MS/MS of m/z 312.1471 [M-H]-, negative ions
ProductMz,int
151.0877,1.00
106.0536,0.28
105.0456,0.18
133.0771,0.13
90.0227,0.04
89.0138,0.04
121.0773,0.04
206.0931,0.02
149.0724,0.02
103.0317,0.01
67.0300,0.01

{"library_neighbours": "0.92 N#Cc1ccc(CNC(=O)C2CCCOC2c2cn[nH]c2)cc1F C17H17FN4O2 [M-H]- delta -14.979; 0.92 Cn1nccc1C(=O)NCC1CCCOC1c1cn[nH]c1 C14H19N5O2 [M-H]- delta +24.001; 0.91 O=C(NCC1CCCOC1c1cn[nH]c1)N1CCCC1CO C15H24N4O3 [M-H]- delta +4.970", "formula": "C16H19N5O2", "fragments": "151.0877 C8H11N2O-; 106.0536 C6H6N2-; 105.0456 C6H5N2-", "smiles": "Cn1c(C#N)ccc1C(=O)NCC1CCCOC1c1cn[nH]c1", "instrument": "Bruker timsTOF Pro 2", "collision_energy": "40 eV", "ccs": "177.7"}
